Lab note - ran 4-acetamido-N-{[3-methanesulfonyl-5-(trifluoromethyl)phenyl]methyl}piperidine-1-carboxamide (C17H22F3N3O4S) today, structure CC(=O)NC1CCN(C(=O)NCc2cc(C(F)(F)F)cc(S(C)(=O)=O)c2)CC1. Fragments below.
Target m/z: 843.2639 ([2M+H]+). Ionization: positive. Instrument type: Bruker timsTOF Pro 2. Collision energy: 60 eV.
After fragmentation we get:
- DOMINANT [> 30 %]: 127.087 [C6H11N2O+] 169.098 [C8H13N2O2+]
- INTERMEDIATE [5–30 %]: 380.125 [C15H21F3N3O3S+]
- MINOR [≤ 5 %]: 143.118 [C7H15N2O+] 170.093
